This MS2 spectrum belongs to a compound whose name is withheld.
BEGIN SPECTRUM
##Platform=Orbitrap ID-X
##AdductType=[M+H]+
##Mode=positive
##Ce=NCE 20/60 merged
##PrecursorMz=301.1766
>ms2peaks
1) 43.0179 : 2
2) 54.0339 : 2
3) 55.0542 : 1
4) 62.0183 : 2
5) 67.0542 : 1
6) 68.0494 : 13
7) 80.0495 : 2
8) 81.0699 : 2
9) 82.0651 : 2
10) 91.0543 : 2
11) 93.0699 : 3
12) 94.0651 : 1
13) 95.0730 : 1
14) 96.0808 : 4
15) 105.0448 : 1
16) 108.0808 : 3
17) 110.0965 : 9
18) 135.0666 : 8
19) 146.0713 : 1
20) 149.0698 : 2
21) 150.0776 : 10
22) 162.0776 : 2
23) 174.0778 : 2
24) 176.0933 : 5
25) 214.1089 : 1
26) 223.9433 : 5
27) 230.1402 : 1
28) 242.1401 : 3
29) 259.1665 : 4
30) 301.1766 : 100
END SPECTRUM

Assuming [M+H]+, subtracting the adduct gives 301.1766 - 1.0073 = 300.1693 Da for the neutral.
Only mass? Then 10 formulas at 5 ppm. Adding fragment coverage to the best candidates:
C15H28N2S2 -0.2 ppm, 50%
C15H20N6O -1.8 ppm, 94%
C10H20F4N6 +2.6 ppm, 46%
C17H23F3O -2.6 ppm, 15%
C14H24N2O5 +2.7 ppm, 54%
Checked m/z 150.0776 again - fits C6H8N5+ under C15H20N6O, nothing fits under C14H24N2O5.
C15H20N6O (-1.8 ppm, RDBE 9) gives the best fit to the product ions.
Fragment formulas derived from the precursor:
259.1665 C13H19N6+, loss of ketene (C2H2O)
176.0933 C8H10N5+, loss of C7H11NO
150.0776 C6H8N5+, loss of C9H13NO
135.0666 C6H7N4+, loss of C9H14N2O
110.0965 C7H12N+, loss of C8H9N5O
96.0808 C6H10N+, loss of C9H11N5O
68.0494 C4H6N+, loss of C11H15N5O
Candidate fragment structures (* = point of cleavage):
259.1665 *N1CC2CC(C)N(c3ccc4nnc(C)n4n3)C2C1
176.0933 *C(C)N(*)c1ccc2nnc(C)n2n1
150.0776 *N(*)c1ccc2nnc(C)n2n1
135.0666 *c1ccc2nnc(C)n2n1
The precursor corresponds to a C15H20N6O species with structure CC(=O)N1CC2CC(C)N(c3ccc4nnc(C)n4n3)C2C1.
